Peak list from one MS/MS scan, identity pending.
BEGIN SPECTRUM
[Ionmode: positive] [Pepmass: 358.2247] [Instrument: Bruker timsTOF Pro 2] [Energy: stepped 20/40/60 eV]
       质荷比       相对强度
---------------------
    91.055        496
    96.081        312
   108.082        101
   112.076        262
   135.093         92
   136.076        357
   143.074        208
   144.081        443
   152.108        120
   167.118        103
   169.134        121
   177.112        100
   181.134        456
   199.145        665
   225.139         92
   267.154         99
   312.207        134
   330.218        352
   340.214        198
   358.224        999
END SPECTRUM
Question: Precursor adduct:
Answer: [M+H]+
Question: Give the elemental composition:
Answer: C19H27N5O2
Question: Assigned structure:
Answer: CN(C)C(=O)CC1(O)CCCN(Cc2cnnn2Cc2ccccc2)C1
